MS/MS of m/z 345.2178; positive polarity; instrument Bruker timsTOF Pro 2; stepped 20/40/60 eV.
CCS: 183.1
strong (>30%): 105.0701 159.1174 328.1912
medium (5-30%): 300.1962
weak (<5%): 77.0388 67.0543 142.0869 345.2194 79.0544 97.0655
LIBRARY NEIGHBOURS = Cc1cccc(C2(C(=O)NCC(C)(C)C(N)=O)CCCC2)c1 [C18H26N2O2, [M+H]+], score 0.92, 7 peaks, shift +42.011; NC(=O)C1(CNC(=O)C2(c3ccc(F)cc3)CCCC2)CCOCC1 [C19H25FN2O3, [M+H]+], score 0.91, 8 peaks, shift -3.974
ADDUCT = [M+H]+
NEUTRAL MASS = 344.2100
FORMULA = C20H28N2O3
FRAGMENTS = 328.1912 C20H26NO3+; 300.1962 C19H26NO2+; 159.1174 C12H15+; 105.0701 C8H9+; 77.0388 C6H5+
NEUTRAL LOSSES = H3N (ammonia) to 328.1912; CH3NO (formamide (or NH3 + CO)) to 300.1962
DIAGNOSTIC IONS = 77.0388 = phenyl
SMILES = Cc1cccc(C2(C(=O)NCC3(C(N)=O)CCOCC3)CCCC2)c1
NAME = 4-({[1-(3-methylphenyl)cyclopentyl]formamido}methyl)oxane-4-carboxamide
